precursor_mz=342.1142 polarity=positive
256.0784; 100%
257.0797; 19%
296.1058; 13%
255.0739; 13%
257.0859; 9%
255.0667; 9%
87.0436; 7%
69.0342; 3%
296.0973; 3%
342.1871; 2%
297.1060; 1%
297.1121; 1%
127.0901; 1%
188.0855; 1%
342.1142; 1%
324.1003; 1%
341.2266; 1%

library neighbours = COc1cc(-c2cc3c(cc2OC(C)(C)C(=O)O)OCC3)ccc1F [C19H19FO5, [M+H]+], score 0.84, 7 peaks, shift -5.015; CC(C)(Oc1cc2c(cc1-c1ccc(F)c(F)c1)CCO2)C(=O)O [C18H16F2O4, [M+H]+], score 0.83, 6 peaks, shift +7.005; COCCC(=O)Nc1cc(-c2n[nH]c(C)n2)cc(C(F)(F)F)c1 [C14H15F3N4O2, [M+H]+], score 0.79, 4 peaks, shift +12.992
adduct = [M+H]+
neutral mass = 341.1063
candidate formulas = C19H16FNO4 (+1.7 ppm), C19H19NO3S (-4.8 ppm), C10H21FN5O3PS (-5.1 ppm); 72 CHNOPSFCl formulas within 10 ppm
formula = C19H16FNO4
fragments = 296.1058 C18H15FNO2+, 257.0859 C15H12FNO2+, 256.0784 C15H11FNO2+
smiles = CC(C)(Oc1cc2c(cc1-c1cc(F)cc(C#N)c1)CCO2)C(=O)O
instrument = Bruker timsTOF Pro 2
collision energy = 20 eV
ccs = 181.2
